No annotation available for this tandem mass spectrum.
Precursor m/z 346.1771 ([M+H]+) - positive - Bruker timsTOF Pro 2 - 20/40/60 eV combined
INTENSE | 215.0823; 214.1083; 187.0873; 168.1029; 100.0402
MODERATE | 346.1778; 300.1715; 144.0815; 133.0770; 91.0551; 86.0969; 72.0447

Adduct [M+H]+ -> M = 346.1771 - 1.0073 = 345.1698 Da
How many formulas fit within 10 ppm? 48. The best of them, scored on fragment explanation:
C11H23N9O2S +0.8 ppm, 90%
C9H25FN7O4P +2.5 ppm, 78%
C18H23N3O4 +2.8 ppm, 100%
C12H24N7O3P +5.8 ppm, 74%
Going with C18H23N3O4 here - most fragments fit it, +2.8 ppm off, RDBE 9.
Explaining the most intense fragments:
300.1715 C17H22N3O2+, loss of formic acid (or H2O + CO) (CH2O2)
215.0823 C12H11N2O2+, loss of C6H13NO2
187.0873 C11H11N2O+, loss of C7H13NO3
168.1029 C9H14NO2+, loss of C9H10N2O2
133.0770 C8H9N2+, loss of C10H15NO4
100.0402 C4H6NO2+, loss of C14H18N2O2
91.0551 C7H7+, loss of C11H17N3O4
86.0969 C5H12N+, loss of C13H12N2O4
72.0447 C3H6NO+, loss of C15H18N2O3
Structural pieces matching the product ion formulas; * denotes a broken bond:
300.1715 *C(NC(=O)CCc1nc(-c2ccc(C)cc2)no1)C(C)(C)C
215.0823 *C(=O)CCc1nc(-c2ccc(C)cc2)no1
187.0873 *CCc1nc(-c2ccc(C)cc2)no1
168.1029 *CCC(=O)NC(C(*)=O)C(C)(C)C
Pretty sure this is Cc1ccc(-c2noc(CCC(=O)NC(C(=O)O)C(C)(C)C)n2)cc1 - formula checks out as C18H23N3O4.
